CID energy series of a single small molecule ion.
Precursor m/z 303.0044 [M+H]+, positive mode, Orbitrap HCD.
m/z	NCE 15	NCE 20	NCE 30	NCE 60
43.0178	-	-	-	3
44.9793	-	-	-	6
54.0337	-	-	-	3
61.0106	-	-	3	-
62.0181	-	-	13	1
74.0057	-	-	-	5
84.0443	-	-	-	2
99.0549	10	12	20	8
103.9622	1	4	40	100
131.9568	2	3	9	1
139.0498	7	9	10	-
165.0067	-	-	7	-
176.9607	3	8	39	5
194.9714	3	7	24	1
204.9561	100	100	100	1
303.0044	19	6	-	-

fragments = 204.9561 C5H5N2OS3+, 176.9607 C4H5N2S3+, 99.0549 C4H7N2O+
formula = C9H10N4O2S3
name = Acetamide, N-(5-methyl-3-isoxazolyl)-2-[[3-(methylthio)-1,2,4-thiadiazol-5-yl]thio]-
smiles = s1nc(SC)nc1SCC(=O)Nc1cc(C)on1
